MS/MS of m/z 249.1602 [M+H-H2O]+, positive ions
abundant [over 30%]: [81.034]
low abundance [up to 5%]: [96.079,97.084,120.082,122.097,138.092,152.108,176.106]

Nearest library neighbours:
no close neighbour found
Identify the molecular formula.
C14H22N2O3
Putative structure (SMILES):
CN(C)C(=O)CC1(O)CCCN(Cc2ccco2)C1
Instrument:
Bruker timsTOF Pro 2
CE:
40 eV
CCS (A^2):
155.5
